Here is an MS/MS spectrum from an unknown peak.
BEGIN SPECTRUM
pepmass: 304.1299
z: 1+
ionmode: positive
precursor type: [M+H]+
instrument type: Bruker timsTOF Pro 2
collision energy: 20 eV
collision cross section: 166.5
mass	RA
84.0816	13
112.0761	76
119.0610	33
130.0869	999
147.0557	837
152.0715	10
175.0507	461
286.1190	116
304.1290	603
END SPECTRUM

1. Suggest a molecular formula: C15H17N3O4
2. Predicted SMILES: O=C(O)C1CCCN(C(=O)Cn2c(=O)[nH]c3ccccc32)C1
